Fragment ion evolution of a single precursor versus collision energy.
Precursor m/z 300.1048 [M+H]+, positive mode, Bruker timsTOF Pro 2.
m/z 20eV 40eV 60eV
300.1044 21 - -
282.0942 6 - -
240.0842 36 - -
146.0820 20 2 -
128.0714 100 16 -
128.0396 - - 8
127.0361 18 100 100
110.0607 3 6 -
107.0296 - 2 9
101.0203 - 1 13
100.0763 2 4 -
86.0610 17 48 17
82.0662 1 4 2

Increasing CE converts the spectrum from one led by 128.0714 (C6H10NO2+) to one led by 127.0361 (C7H5F2+).
- Annotated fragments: 240.0842 C12H12F2NO2+, 146.0820 C6H12NO3+, 128.0714 C6H10NO2+, 127.0361 C7H5F2+, 86.0610 C4H8NO+
- State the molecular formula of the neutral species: C14H15F2NO4
- What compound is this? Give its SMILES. O=C(O)CC1CN(C(=O)Cc2cc(F)ccc2F)CCO1
